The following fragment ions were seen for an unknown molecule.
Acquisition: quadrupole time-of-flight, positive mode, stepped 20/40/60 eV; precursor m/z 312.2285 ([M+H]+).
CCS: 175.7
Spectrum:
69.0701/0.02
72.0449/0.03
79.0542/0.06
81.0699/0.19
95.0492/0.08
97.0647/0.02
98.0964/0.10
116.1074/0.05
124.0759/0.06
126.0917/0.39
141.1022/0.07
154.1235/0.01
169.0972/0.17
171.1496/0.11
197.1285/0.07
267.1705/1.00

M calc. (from [M+H]+): 312.2285 - 1.0073 = 311.2212 Da
12 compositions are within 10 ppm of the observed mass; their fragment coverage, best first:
C16H29N3O3 +1.1 ppm, 100%
C9H29N9OS -1.1 ppm, 64%
C12H25N9O +9.7 ppm, 59%
C9H26FN9O2 +6.0 ppm, 57%
C10H30N7O2P +4.4 ppm, 54%
Formula C16H29N3O3 matches the most product ion signal (+1.1 ppm, 4 rings plus double bonds).
Subformula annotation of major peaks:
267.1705 C14H23N2O3+, loss of dimethylamine or ethylamine (C2H7N)
171.1496 C9H19N2O+, loss of C7H11NO2
169.0972 C8H13N2O2+, loss of C8H17NO
126.0917 C7H12NO+, loss of C9H18N2O2
98.0964 C6H12N+, loss of C10H18N2O3
95.0492 C6H7O+, loss of C10H23N3O2
81.0699 C6H9+, loss of C10H21N3O3
Fragments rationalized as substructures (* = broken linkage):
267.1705 *C(=O)C1(CNC(=O)NC2(CO)CCCC2)CCCC1
171.1496 *NCC1(C(=O)N(C)C)CCCC1
169.0972 *CNC(=O)NC1(CO)CCCC1
95.0492 *C(=O)C1(*)CCCC1
Candidate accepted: CN(C)C(=O)C1(CNC(=O)NC2(CO)CCCC2)CCCC1, C16H29N3O3.
Similar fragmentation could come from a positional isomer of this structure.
